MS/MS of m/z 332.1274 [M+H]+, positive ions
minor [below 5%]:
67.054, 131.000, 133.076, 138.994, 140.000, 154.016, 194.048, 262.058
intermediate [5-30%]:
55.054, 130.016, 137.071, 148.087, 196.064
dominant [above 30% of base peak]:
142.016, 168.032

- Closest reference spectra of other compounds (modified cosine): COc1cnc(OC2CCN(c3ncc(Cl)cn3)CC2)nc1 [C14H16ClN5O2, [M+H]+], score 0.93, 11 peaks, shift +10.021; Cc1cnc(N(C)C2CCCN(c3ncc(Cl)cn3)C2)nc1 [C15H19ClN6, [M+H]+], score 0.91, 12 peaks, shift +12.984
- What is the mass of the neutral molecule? 331.1200
- So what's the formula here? C16H18ClN5O
- Instrument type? Orbitrap ID-X
- Energy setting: NCE 60
